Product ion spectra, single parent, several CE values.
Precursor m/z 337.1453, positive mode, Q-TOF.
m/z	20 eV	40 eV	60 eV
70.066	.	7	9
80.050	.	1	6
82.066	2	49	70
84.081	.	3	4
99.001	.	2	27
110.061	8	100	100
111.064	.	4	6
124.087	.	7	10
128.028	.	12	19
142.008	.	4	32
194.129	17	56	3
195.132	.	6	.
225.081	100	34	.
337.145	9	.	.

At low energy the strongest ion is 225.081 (C9H13N4OS+), but at high energy 110.061 (C6H8NO+) outgrows it.
Adduct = [M+H]+
Fragments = 225.081 C9H13N4OS+, 194.129 C10H16N3O+, 142.008 C4H4N3OS+, 128.028 C4H6N3S+, 110.061 C6H8NO+, 99.001 C3H3N2S+, 82.066 C5H8N+
Formula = C14H20N6O2S
Smiles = C1CCC(c2noc(C(C)C)n2)N1CC(=O)Nc1nnc(C)s1
